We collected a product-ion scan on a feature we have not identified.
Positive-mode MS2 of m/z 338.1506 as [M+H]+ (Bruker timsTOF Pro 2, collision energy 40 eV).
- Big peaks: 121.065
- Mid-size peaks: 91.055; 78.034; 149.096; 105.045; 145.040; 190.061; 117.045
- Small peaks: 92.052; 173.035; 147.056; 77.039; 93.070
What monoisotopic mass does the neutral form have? 337.1426
Give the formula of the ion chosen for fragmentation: C19H20N3O3+
Annotate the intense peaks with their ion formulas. 149.096 C10H13O+, 121.065 C8H9O+, 105.045 C6H5N2+, 91.055 C7H7+, 78.034 C5H4N+
What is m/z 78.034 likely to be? C5H4N+
From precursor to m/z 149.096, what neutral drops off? C9H7N3O2
What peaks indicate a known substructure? 91.055 = benzyl/tropylium, 77.039 = phenyl
Which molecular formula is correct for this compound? C19H19N3O3
What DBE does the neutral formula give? 12
Which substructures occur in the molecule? amide, methoxy, benzene ring, pyridine
Structure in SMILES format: COc1cccc(CC(C)NC(=O)c2cc(-c3ccccn3)no2)c1
